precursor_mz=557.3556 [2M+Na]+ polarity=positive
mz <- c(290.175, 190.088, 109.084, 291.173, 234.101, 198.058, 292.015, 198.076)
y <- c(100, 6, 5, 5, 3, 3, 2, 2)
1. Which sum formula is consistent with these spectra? C15H25NO3
2. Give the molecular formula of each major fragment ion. 190.088 C11H12NO2+; 109.084 C5H12NNa+
3. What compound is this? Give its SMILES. CCOC1CC(CO)(NC(=O)C2CC=CC2)C1(C)C
4. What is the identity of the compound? N-[3-ethoxy-1-(hydroxymethyl)-2,2-dimethylcyclobutyl]cyclopent-3-ene-1-carboxamide
5. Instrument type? Bruker timsTOF Pro 2
6. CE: 60 eV
7. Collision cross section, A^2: 237.1
